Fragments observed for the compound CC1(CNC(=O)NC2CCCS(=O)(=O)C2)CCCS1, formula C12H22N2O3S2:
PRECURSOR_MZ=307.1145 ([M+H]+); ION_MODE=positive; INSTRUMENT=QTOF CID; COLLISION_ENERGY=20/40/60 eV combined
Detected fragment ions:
115.058	100
150.059	22
81.070	15
158.064	7
146.036	7
79.055	6
117.054	6
133.032	4
307.114	4
73.010	3
